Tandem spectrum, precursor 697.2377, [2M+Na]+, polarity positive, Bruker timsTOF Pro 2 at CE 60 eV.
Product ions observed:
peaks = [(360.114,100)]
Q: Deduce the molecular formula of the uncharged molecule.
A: C16H17F2N3O3
Q: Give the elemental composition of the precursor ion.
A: C32H34F4N6NaO6+
Q: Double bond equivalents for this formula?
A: 9
